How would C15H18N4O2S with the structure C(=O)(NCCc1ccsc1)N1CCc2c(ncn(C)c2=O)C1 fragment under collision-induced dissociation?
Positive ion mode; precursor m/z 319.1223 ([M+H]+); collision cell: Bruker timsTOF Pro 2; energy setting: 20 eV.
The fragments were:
strong [>30%] | 192.0772 [C9H10N3O2+]
medium [5-30%] | 149.0723 [C8H9N2O+] 166.0977 [C8H12N3O+] 319.1226 [C15H19N4O2S+]
